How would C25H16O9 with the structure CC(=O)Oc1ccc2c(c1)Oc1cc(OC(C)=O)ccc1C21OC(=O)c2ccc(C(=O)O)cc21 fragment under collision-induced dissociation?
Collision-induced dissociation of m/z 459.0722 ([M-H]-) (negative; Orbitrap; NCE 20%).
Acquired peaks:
strong (>30%): 329.0805 [C21H13O4-] 373.0702 [C22H13O6-] 459.0705 [C25H15O9-]
medium (5-30%): 328.0728 [C21H12O4-] 331.0597 [C20H11O5-] 417.0602 [C23H13O8-]
weak (<5%): 44.9978 [CHO2-] 286.0628
